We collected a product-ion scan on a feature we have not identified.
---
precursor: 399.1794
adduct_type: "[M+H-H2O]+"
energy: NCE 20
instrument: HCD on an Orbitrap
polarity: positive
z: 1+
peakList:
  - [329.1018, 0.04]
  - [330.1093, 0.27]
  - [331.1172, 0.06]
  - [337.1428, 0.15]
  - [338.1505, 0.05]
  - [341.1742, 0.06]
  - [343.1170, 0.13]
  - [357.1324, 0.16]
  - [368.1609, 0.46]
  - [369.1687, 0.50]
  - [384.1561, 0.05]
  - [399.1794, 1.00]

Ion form [M+H-H2O]+; neutral M computed as 399.1794 + 17.0033 = 416.1827.
The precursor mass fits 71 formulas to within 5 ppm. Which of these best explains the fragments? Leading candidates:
C21H30F2O4S -1.4 ppm, 100%
C11H29ClN10O3S -1.6 ppm, 100%
C23H28O7 -2.0 ppm, 100%
Result: C23H28O7 (-2.0 ppm, RDBE 10). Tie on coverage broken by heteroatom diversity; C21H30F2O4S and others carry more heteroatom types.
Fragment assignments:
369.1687 C22H25O5+, loss of formaldehyde (CH2O)
368.1609 C22H24O5+, loss of CH3O
357.1324 C20H21O6+, loss of C3H6
343.1170 C19H19O6+, loss of C4H8
337.1428 C21H21O4+, loss of C2H6O2
331.1172 C18H19O6+, loss of C5H8
330.1093 C18H18O6+, loss of C5H9
We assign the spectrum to Besigomsin, formula C23H28O7, SMILES COc1cc2c(c(OC)c1OC)-c1c(cc3c(c1OC)OCO3)CC(C)C(C)(O)C2.
